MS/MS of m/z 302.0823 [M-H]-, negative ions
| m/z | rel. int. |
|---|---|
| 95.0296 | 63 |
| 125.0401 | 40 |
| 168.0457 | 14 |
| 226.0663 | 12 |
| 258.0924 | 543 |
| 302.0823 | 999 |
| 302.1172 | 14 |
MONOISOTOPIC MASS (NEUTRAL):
303.0907
Which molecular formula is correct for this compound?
C16H14FNO4
Losses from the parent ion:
CO2 (carbon dioxide) to 258.0924
Suggested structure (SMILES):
COc1ccc(F)cc1C(=O)NCc1ccc(C(=O)O)cc1
Instrument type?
Orbitrap ID-X
Collision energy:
NCE 20%
